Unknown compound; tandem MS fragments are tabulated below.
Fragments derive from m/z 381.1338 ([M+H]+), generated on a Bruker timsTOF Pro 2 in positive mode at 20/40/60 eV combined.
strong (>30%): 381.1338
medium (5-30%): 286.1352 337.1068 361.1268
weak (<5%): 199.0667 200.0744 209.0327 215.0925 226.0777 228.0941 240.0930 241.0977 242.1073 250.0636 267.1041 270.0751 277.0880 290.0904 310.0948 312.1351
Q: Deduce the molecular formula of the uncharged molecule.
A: C18H16F4N4O
Q: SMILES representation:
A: Cc1cc(N2CCOCC2)n2nc(C(F)(F)F)c(-c3ccc(F)cc3)c2n1
